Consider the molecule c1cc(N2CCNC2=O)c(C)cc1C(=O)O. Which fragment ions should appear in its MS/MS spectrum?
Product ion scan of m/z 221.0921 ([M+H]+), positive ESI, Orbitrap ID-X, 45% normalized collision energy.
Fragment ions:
> (44.0495,60) C2H6N+
> (91.0542,40) C7H7+
> (106.0651,31) C7H8N+
> (107.0729,66) C7H9N+
> (117.0573,48) C8H7N+
> (118.0651,26) C8H8N+
> (119.0730,100) C8H9N+
> (120.0808,22) C8H10N+
> (132.0808,74) C9H10N+
> (134.0964,86) C9H12N+
> (175.0868,36) C10H11N2O+
> (177.1024,62) C10H13N2O+
